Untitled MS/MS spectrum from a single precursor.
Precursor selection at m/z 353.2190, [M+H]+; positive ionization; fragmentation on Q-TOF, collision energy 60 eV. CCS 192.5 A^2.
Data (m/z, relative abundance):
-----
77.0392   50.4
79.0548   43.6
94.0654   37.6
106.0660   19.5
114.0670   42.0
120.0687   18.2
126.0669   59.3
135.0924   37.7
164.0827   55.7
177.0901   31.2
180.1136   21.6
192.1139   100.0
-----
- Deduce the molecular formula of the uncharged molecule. C17H28N4O4
- Best-matching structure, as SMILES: O=C(CC1(OC)CCC1)NCC1CC(c2nn(C)c(=O)n2C)CC1O
